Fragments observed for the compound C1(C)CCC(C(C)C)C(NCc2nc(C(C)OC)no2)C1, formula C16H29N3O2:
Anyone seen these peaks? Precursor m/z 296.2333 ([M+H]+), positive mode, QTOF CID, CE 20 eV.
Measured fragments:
mz = [81.070,83.086,97.102,100.051,158.093,168.175,238.191,296.233]
intensity = [4,13,2,4,4,100,5,2]
assignment = ["C6H9+","C6H11+","C7H13+","C3H6N3O+","C6H12N3O2+","C11H22N+","C13H24N3O+","C16H30N3O2+"]
Collision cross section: 174.8
